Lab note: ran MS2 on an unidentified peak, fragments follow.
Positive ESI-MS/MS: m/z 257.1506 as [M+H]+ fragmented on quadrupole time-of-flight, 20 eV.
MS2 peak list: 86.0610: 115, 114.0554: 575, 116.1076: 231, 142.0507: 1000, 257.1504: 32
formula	C12H20N2O4
name	4-[2-(6-methyl-1,4-oxazepan-4-yl)-2-oxoethyl]morpholin-3-one
smiles	CC1COCCN(C(=O)CN2CCOCC2=O)C1
